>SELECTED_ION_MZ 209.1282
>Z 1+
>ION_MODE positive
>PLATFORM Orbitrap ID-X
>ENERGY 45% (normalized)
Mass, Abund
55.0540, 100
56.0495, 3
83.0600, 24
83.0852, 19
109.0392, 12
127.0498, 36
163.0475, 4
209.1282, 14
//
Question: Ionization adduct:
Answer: [M+H]+
Question: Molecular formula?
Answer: C11H16N2O2
Question: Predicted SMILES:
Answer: Cc1cc(C(=O)O)nn1C1CCCCC1
